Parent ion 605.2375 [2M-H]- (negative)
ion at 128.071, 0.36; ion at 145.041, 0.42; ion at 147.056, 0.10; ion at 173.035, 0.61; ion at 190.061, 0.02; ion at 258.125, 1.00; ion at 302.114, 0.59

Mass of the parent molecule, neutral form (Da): 303.1219. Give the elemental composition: C15H17N3O4. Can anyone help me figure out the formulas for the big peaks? 302.114 C15H16N3O4-; 258.125 C14H16N3O2-; 173.035 C9H5N2O2-; 147.056 C8H7N2O-; 145.041 C8H5N2O-; 128.071 C6H10NO2-. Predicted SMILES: C(C(=O)N1CCCC(C(=O)O)C1)n1c(=O)[nH]c2ccccc21. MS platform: Bruker timsTOF Pro 2. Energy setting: 60 eV. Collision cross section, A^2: 282.5.
